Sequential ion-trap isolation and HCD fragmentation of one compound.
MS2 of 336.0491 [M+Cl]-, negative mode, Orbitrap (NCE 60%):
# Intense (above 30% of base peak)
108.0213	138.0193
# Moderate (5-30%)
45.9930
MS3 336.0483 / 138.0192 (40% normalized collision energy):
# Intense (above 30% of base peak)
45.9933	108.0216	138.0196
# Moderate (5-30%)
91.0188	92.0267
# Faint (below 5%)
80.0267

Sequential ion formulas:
C12H15ClNO8-, minus C6H11ClO5 gives C6H4NO3-
Question: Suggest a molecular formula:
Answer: C12H15NO8
Question: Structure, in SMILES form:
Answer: OC1C(CO)OC(Oc2ccccc2[N+](=O)[O-])C(O)C1O
